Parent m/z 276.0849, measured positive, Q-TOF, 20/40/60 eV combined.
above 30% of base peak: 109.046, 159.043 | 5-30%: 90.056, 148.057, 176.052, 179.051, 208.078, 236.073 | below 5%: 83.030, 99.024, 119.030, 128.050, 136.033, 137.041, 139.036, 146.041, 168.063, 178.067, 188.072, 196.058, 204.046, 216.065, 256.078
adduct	[M+H]+
neutral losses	FH (hydrogen fluoride) to 256.078
formula	C12H12F3NO3
groups	ester; amide; methoxy; benzene ring; trifluoromethyl
smiles	COC(=O)CNC(=O)Cc1ccccc1C(F)(F)F
